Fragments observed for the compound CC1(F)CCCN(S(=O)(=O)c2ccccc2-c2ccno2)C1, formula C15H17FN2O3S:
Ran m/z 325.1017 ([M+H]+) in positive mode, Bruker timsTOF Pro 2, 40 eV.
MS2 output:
**strong [> 30 %]** 89.039; 96.081 [C6H10N+]; 116.050; 116.088 [C6H11FN+]; 153.002
**medium [5–30 %]** 102.072 [C5H9FN+]; 109.011; 208.007 [C9H6NO3S+]
CCS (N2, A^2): 161.2
